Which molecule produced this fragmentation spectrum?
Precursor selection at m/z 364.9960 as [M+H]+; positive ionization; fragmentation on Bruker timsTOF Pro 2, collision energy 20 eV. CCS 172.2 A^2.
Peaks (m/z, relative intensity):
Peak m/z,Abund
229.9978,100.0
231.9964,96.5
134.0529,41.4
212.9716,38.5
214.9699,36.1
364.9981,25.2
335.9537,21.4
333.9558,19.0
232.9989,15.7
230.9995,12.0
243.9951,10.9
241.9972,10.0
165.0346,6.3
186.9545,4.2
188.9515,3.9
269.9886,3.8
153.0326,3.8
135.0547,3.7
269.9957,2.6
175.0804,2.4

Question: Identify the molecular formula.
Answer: C12H14BrFN2O3S
Question: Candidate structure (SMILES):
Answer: O=S(=O)(CC(=O)NC1CC1c1ccc(Br)c(F)c1)NC
